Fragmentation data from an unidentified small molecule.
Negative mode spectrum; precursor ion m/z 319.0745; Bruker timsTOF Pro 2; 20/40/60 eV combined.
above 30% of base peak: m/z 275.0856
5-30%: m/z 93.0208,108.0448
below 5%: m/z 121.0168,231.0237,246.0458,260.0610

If [M-H]- is correct, the neutral compound is 319.0745 + 1.0073 = 320.0818 Da.
formula_candidates=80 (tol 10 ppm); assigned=C15H16N2O4S; error=-4.1 ppm; rdbe=9
How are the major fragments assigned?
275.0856 C14H15N2O2S-, loss of carbon dioxide (CO2)
260.0610 C13H12N2O2S-, loss of C2H3O2
108.0448 C6H6NO-, loss of C9H9NO3S
Fragmentation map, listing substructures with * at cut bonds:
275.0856 *c1cc(OC)cc(C(=O)NC(CC)c2cccs2)n1
108.0448 *c1cc(OC)cc(*)n1
Hit: 4-methoxy-6-{[1-(thiophen-2-yl)propyl]carbamoyl}pyridine-2-carboxylic acid, C15H16N2O4S, CCC(NC(=O)c1cc(OC)cc(C(=O)O)n1)c1cccs1
